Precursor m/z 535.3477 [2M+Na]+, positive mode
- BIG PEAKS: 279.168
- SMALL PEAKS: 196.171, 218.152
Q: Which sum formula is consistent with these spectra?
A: C13H24N2O3
Q: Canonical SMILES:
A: CC1CC(C(=O)NCCOC(N)=O)CC(C)(C)C1
Q: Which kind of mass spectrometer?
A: Bruker timsTOF Pro 2
Q: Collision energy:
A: 40 eV
Q: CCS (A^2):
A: 233.6
